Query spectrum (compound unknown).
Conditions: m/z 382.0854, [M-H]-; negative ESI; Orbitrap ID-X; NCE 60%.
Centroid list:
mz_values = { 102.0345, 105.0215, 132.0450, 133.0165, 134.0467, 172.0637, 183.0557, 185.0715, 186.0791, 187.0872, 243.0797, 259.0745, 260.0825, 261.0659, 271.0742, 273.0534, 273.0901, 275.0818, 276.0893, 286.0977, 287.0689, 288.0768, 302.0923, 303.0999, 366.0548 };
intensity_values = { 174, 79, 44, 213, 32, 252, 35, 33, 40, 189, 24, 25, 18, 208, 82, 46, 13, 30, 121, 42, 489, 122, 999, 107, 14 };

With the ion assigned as [M-H]-, the free molecule has mass 382.0854 + 1.0073 = 383.0927.
Neutral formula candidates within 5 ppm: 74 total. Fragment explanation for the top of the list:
C10H16F2N7O5P +2.1 ppm, 100%
C19H14FN3O5 +2.4 ppm, 99%
C19H17N3O4S -3.4 ppm, 99%
Both C19H17N3O4S and C10H16F2N7O5P annotate the same product ions, yet the formula is C19H17N3O4S (-3.4 ppm, RDBE 13).
Product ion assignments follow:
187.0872 C11H11N2O-, loss of C8H5NO3S
185.0715 C11H9N2O-, loss of C8H7NO3S
132.0450 C8H6NO-, loss of C11H10N2O3S
102.0345 C7H4N-, loss of C12H12N2O4S
Interpreted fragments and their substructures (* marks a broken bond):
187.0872 *Nc1ccc2c(c1)cc(C)c(=O)n2C
185.0715 *Nc1ccc2c(c1)cc(C)c(=O)n2C
132.0450 *c1ccc(C#N)cc1OC
102.0345 *c1ccc(C#N)cc1*
The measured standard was NI-57 (C19H17N3O4S), SMILES COc1cc(C#N)ccc1S(=O)(=O)Nc1ccc2c(c1)cc(C)c(=O)n2C.
